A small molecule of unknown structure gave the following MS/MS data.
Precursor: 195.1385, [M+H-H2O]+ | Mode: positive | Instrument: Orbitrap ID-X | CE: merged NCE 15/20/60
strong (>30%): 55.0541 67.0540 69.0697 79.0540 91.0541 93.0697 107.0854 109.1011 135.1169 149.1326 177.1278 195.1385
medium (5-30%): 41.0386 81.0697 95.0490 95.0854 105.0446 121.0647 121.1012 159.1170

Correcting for [M+H-H2O]+, the parent compound comes out at 195.1385 + 17.0033 = 212.1418 Da.
Candidate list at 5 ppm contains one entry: C12H20O3 (+2.6 ppm, RDBE 3).
Consistent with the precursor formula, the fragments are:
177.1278 C12H17O+, loss of water (H2O)
149.1326 C11H17+, loss of formic acid (or H2O + CO) (CH2O2)
135.1169 C10H15+, loss of C2H4O2
109.1011 C8H13+, loss of C4H6O2
93.0697 C7H9+, loss of C5H10O2
91.0541 C7H7+, loss of C5H12O2
79.0540 C6H7+, loss of C6H12O2
69.0697 C5H9+, loss of C7H10O2
55.0541 C4H7+, loss of C8H12O2
Assigned: 5-(6-Methyl-6-hydroxyheptyl)furan-2(5H)-one / C12H20O3 / CC(C)(O)CCCCCC1C=CC(=O)O1
Which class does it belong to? Furanones
